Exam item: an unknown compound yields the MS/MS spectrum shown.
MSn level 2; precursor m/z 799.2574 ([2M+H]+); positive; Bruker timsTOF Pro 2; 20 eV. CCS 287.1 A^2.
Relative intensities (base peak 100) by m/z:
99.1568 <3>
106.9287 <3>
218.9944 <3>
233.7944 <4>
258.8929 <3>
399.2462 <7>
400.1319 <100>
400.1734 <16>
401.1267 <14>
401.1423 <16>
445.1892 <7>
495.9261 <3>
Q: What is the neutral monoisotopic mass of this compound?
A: 399.1253
Q: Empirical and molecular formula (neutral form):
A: C20H21N3O4S
Q: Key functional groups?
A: amide; alcohol; sulfonamide; benzene ring; pyridine; pyrrolidine
Q: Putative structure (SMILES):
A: O=C(Nc1ccc(S(=O)(=O)N2CC3CC4CC3C2C4O)cc1)c1ccccn1
